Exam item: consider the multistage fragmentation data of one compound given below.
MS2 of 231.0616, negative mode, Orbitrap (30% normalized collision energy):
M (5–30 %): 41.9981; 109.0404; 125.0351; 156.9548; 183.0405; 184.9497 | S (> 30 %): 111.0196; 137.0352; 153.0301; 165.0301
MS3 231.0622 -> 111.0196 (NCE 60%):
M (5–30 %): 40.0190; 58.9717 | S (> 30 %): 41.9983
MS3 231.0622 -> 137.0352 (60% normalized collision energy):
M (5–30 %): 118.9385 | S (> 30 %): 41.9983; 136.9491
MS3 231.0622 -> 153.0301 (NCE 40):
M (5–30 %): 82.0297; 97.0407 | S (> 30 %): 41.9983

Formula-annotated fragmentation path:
C8H11N2O6- -(C4H8O4)-> C4H3N2O2-
C8H11N2O6- -(C2H6O4)-> C6H5N2O2-
C8H11N2O6- -(C2H6O3)-> C6H5N2O3-
adduct: [M-H]-
formula: C8H12N2O6
smiles: O=C1NC2C(O)C(O)C(O)C(CO)N2C1=O
name: kifunensine
